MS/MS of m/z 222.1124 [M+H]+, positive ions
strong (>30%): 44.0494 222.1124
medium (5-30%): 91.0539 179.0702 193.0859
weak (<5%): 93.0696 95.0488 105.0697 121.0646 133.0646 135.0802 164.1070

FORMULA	C12H15NO3
NP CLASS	Alkaloids / Tyrosine alkaloids
SMILES	COc1c2c(cc3c1OCO3)CCN(C)C2
NAME	Hydrocotarnine
REPORTED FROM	Corydalis ophiocarpa, Corydalis ochotensis, among others
INSTRUMENT	Orbitrap ID-X
COLLISION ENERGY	NCE 20/30/45/60 merged
